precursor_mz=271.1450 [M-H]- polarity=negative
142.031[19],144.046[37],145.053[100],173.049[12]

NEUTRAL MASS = 272.1525
FORMULA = C16H20N2O2
FRAGMENTS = 145.053 C9H7NO-; 144.046 C9H6NO-; 142.031 C9H4NO-
GROUPS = amide, methoxy, benzene ring, indole, piperidine
SMILES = COc1ccc2[nH]c(C)c(C(=O)N3CCCCC3)c2c1
INSTRUMENT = Bruker timsTOF Pro 2
COLLISION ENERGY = 60 eV
CCS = 167.3
